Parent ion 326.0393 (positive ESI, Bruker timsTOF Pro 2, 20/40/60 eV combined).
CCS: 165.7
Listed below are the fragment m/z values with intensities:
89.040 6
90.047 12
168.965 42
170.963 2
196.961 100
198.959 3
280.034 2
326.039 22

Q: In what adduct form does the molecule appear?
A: [M+H]+
Q: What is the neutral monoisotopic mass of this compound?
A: 325.0314
Q: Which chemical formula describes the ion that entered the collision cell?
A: C14H17BrNO3+
Q: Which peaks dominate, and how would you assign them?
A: 196.961 C8H6BrO+, 168.965 C7H6Br+, 90.047 C7H6+, 89.040 C7H5+
Q: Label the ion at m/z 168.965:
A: C7H6Br+
Q: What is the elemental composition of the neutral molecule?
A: C14H16BrNO3
Q: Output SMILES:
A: Cc1cc(Br)ccc1C(=O)N1CCC(C)(C(=O)O)C1
